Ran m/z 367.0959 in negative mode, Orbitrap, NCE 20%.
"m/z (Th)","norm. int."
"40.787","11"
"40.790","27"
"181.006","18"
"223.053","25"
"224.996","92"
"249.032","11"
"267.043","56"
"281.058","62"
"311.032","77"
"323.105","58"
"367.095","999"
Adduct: [M-H]-
Neutral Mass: 368.1042
Formula: C16H20N2O6S
Precursor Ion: C16H19N2O6S-
Smiles: C(C)(C)(C)OC(=O)C(C)(C)n1c(=O)[nH]c2sc(C(=O)O)c(C)c2c1=O
